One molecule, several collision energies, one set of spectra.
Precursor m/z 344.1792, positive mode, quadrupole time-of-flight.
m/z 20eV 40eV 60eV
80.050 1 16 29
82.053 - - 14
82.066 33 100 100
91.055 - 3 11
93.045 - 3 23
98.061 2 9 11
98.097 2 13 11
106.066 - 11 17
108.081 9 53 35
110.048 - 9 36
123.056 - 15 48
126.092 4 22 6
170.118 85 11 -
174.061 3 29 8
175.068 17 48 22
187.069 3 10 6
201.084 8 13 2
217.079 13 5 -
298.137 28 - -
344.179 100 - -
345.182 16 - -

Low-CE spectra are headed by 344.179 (C16H24F2N3O3+); high-CE spectra are headed by 82.066 (C5H8N+).
Adduct	[M+H]+
Fragments	298.137 C14H18F2N3O2+, 217.079 C9H11F2N2O2+, 201.084 C9H11F2N2O+, 175.068 C7H9F2N2O+, 174.061 C7H8F2N2O+, 170.118 C9H16NO2+, 126.092 C7H12NO+, 110.048 C5H6N2O+
Formula	C16H23F2N3O3
Smiles	CCON1CCC(CC(=O)Nc2cccc(OCC(F)F)n2)CC1
